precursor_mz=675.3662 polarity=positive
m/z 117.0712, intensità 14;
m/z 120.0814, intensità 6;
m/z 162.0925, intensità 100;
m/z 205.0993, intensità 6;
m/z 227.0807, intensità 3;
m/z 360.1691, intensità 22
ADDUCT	[2M+H]+
FORMULA	C20H23N3O2
SMILES	CC(=O)Nc1cccc(C(C)NC(=O)NC2CCc3ccccc32)c1
NAME	N-[3-(1-{[(2,3-dihydro-1H-inden-1-yl)carbamoyl]amino}ethyl)phenyl]acetamide
INSTRUMENT	Bruker timsTOF Pro 2
COLLISION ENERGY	60 eV
CCS	254.9
